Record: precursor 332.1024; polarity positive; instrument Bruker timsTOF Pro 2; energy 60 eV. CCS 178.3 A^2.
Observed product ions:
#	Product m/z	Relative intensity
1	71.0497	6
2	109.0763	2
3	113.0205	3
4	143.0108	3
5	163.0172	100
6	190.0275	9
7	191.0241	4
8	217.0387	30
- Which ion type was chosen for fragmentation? [M+H]+
- Determine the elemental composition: C14H13F4N3O2
- Major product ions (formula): 217.0387 C9H5F4N2+; 163.0172 C7H3F4+; 71.0497 C4H7O+
- Total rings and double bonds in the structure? 8
- functional_groups: primary amine, benzene ring, trifluoromethyl, aryl fluoride
- Write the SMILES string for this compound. NCC1CCOC1c1nc(-c2cc(F)ccc2C(F)(F)F)no1
- Substance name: 1-[(2S,3S)-2-{3-[5-fluoro-2-(trifluoromethyl)phenyl]-1,2,4-oxadiazol-5-yl}oxolan-3-yl]methanamine
